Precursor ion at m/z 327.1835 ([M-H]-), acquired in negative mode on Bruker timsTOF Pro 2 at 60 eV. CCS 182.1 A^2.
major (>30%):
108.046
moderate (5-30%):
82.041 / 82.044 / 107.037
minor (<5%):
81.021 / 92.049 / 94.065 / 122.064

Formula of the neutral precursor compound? C18H24N4O2. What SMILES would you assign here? Cc1cccn(CC(=O)Nc2ccnn2CC2CCCCC2)c1=O. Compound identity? N-[1-(cyclohexylmethyl)-1H-pyrazol-5-yl]-2-(3-methyl-2-oxo-1,2-dihydropyridin-1-yl)acetamide.
